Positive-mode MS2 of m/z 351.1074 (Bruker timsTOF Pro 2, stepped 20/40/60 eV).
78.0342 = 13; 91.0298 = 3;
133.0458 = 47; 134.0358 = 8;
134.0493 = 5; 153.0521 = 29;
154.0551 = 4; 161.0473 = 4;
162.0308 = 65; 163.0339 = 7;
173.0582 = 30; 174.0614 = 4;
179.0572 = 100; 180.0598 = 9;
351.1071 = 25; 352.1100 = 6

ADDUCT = [M+H]+
FORMULA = C16H13F3N4O2
FRAGMENTS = 179.0572 C7H7N4O2+, 173.0582 C9H8F3+, 162.0308 C7H4N3O2+
RDBE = 11
GROUPS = amide; benzene ring; pyridine; trifluoromethyl
NAME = 3-oxo-N-{1-[3-(trifluoromethyl)phenyl]ethyl}-2H,3H-[1,2,4]triazolo[4,3-a]pyridine-8-carboxamide
SMILES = CC(NC(=O)c1cccn2c(=O)[nH]nc12)c1cccc(C(F)(F)F)c1
